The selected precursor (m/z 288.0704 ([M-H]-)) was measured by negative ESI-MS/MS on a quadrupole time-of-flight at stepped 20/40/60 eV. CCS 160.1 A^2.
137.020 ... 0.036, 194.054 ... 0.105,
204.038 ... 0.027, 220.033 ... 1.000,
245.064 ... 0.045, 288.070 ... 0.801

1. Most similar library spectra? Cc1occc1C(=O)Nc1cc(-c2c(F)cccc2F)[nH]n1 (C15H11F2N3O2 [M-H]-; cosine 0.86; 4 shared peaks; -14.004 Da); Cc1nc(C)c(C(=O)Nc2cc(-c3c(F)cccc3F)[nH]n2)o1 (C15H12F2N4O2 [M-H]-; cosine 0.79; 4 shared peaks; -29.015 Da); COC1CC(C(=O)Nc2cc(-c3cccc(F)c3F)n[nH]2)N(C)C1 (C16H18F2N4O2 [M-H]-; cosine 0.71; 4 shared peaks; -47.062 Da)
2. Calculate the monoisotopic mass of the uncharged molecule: 289.0775
3. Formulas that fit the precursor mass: C13H9F2N5O (+0.6 ppm), C7H19N3O5S2 (+3.7 ppm), C15H12FNO4 (+9.1 ppm), C9H15ClF3N3O2 (-9.7 ppm), C13H14F3NOS (+9.9 ppm); 38 CHNOPSFCl formulas within 10 ppm
4. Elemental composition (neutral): C13H9F2N5O
5. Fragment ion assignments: 220.033 C10H4F2N3O-; 194.054 C9H6F2N3-
6. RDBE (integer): 11
7. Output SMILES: c1(F)c(F)cccc1-c1cc(NC(=O)c2cc[nH]n2)[nH]n1
8. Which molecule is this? N-[3-(2,3-difluorophenyl)-1H-pyrazol-5-yl]-1H-pyrazole-3-carboxamide
